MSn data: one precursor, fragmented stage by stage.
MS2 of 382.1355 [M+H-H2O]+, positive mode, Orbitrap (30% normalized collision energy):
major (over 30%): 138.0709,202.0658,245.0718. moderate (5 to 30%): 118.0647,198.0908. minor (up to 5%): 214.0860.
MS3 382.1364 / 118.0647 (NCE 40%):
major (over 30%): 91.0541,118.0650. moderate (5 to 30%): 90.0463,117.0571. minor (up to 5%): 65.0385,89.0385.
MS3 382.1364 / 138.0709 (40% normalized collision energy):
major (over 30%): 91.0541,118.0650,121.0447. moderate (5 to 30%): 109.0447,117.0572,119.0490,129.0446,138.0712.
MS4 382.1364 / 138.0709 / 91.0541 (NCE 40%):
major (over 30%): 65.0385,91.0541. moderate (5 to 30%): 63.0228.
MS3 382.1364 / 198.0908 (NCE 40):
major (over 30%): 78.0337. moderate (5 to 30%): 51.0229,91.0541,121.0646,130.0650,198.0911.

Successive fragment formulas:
C21H18F2N3O2+, minus C13H10F2N2O2 gives C8H8N+
C21H18F2N3O2+, minus C13H9FN2O2 gives C8H9FN+, minus CH2FN gives C7H7+
Elemental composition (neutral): C21H19F2N3O3
Canonical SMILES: O=C(NCc1ccc(Oc2cccnc2)c(F)c1)NCC(O)c1ccc(F)cc1
